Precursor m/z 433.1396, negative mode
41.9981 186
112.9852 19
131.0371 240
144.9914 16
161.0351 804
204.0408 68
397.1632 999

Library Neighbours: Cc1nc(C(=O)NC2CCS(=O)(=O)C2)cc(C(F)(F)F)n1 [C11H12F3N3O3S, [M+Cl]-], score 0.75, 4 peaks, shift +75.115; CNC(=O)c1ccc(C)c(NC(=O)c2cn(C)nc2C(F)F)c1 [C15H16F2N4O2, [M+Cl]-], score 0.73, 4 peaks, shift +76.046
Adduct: [M+Cl]-
Formula: C19H22N6O4
Fragments: 397.1632 C19H21N6O4-; 204.0408 C9H6N3O3-; 41.9981 CNO-
Diagnostic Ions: 41.9981 = cyanate
Smiles: Cc1[nH]ncc1CCCNC(=O)CCNC(=O)c1cc2cccc([N+](=O)[O-])c2[nH]1
Instrument: Orbitrap ID-X
Collision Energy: NCE 15/20/60 merged
